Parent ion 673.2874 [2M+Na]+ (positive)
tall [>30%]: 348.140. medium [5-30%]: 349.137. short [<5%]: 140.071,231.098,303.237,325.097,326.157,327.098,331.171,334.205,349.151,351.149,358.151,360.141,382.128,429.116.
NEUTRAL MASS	325.1489
FORMULA	C17H21F2NO3
RDBE	7
SMILES	CC1CN(C(=O)C2(c3ccc(F)cc3F)CCOCC2)CCO1
INSTRUMENT	Bruker timsTOF Pro 2
COLLISION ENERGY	40 eV
CCS	251.5
